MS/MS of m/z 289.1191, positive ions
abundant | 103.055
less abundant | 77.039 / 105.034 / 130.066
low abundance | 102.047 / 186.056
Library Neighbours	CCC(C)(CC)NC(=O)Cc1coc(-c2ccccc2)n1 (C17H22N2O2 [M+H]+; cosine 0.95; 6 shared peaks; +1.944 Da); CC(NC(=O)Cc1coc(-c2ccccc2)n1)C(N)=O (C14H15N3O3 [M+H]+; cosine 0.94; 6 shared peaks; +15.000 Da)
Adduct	[M+H]+
Candidate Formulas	C15H16N2O4 (+2.8 ppm), C9H18F2N2O6 (-5.1 ppm), C10H22FO6P (-6.9 ppm); 38 CHNOPSFCl formulas within 10 ppm
Formula	C15H16N2O4
Precursor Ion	C15H17N2O4+
Fragments	130.066 C9H8N+; 77.039 C6H5+
Diagnostic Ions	77.039 = phenyl
Smiles	COC(=O)C(C)NC(=O)Cc1coc(-c2ccccc2)n1
Name	methyl (2S)-2-[2-(2-phenyl-1,3-oxazol-4-yl)acetamido]propanoate
Instrument	Bruker timsTOF Pro 2
Collision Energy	60 eV
Ccs	166.2
